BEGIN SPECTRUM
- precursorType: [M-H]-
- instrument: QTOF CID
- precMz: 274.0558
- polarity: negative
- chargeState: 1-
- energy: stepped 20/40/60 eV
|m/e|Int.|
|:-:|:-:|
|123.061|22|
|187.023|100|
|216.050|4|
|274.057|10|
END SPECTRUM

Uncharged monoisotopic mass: 275.0628
Based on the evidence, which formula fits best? C11H14FNO4S
Anyone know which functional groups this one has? carboxylic acid, sulfonamide, benzene ring, aryl fluoride
SMILES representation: Cc1cc(S(=O)(=O)N(C)CC(=O)O)cc(C)c1F
